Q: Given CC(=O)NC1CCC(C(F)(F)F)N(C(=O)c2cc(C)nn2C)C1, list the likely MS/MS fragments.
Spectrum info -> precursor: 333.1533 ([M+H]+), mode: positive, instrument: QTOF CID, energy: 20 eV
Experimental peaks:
{"peakList": [[123.056, 100, "C6H7N2O+"], [152.068, 13, "C6H9F3N+"], [193.095, 2, "C8H12F3N2+"], [333.154, 79, "C14H20F3N4O2+"]]}
CCS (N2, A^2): 170.4
